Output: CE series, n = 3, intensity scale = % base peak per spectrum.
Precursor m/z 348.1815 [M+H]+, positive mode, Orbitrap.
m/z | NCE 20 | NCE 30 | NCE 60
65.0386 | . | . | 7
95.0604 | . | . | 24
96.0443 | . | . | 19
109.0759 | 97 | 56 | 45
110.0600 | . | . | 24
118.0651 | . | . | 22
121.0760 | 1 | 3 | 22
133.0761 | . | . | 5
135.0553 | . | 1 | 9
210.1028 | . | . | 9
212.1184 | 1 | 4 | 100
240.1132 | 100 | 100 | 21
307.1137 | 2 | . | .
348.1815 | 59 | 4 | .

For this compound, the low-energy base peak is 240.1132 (C14H14N3O+) and the high-energy base peak is 212.1184 (C13H14N3+).
{"fragments": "240.1132 C14H14N3O+; 212.1184 C13H14N3+; 121.0760 C7H9N2+; 109.0759 C6H9N2+; 96.0443 C5H6NO+; 95.0604 C5H7N2+", "formula": "C20H21N5O", "smiles": "Cc1cccc(-c2nnc3n2CC(C(=O)Nc2cc(C)ccn2)CC3)c1"}
